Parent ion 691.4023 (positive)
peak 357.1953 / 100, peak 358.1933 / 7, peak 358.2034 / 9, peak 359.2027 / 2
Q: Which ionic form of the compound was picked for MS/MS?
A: [2M+Na]+
Q: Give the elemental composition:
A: C19H27FN2O2
Q: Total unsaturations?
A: 7
Q: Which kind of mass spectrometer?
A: Bruker timsTOF Pro 2
Q: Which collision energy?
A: 20 eV
Q: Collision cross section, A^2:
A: 259.5
